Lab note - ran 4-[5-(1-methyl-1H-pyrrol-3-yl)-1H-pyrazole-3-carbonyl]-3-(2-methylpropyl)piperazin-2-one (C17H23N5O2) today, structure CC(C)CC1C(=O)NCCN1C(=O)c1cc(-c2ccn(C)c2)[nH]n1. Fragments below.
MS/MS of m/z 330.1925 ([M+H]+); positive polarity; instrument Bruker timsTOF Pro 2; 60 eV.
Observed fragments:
77.0386; I=0.07 "C6H5+" | 81.0572; I=0.08 "C5H7N+" | 91.0545; I=0.25 | 92.0496; I=0.10 "C6H6N+" | 94.0655; I=0.18 "C6H8N+" | 117.0576; I=0.30 "C8H7N+" | 118.0655; I=0.96 "C8H8N+" | 119.0613; I=0.83 "C7H7N2+" | 156.0560; I=0.05 "C9H6N3+" | 158.0591; I=0.11 | 173.0826; I=1.00 "C9H9N4+" | 174.0666; I=0.36 "C9H8N3O+"
CCS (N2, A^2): 183.0
